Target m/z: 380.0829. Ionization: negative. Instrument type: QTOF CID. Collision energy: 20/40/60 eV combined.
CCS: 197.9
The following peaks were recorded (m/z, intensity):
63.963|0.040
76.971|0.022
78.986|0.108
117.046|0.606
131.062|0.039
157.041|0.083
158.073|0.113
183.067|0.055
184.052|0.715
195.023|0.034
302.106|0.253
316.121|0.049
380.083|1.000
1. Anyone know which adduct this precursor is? [M-H]-
2. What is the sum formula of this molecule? C18H15N5O3S
3. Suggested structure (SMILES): CS(=O)(=O)c1nc(C(=O)Nc2cccc(-c3cn[nH]c3)c2)c2ccccn12
